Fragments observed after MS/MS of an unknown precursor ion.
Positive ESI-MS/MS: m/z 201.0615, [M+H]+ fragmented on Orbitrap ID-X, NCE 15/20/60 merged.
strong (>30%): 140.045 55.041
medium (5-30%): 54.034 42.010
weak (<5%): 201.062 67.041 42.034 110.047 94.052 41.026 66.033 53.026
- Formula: C6H8N4O4
- Output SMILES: Cn1c([N+](=O)[O-])cnc1COC(N)=O
- What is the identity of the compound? ronidazole
